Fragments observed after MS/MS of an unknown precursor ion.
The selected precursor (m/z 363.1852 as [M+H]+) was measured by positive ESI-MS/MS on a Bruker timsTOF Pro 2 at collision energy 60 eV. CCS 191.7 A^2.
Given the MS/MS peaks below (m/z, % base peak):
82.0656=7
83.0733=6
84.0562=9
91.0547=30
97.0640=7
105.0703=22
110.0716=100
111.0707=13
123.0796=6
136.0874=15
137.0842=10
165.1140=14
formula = C18H26N4O2S
name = 1-[4-(butan-2-yl)benzenesulfonyl]-3-(5-methyl-1H-1,2,4-triazol-3-yl)piperidine
smiles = CCC(C)c1ccc(S(=O)(=O)N2CCCC(c3n[nH]c(C)n3)C2)cc1
